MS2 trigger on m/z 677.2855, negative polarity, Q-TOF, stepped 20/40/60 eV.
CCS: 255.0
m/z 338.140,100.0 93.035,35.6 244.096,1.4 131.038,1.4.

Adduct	[2M-H]-
Formula	C20H21NO4
Fragments	338.140 C20H20NO4-; 93.035 C6H5O-
Smiles	O=C(O)C1CCCN(C(=O)c2ccccc2COc2ccccc2)C1
